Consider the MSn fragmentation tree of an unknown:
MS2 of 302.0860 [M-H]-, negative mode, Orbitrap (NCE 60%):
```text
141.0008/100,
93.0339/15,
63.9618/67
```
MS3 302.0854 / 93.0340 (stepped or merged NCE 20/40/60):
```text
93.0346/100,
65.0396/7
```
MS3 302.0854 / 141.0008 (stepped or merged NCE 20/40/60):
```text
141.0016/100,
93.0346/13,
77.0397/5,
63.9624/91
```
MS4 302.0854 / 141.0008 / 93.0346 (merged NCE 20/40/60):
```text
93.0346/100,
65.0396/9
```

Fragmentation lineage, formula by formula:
C16H16NO3S-, minus C10H11NO gives C6H5O2S-, minus OS gives C6H5O-
1. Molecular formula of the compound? C16H17NO3S
2. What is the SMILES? S(=O)(=O)(CCC(=O)Nc1ccccc1C)c1ccccc1
3. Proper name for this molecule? 3-(benzenesulfonyl)-N-(2-methylphenyl)propanamide
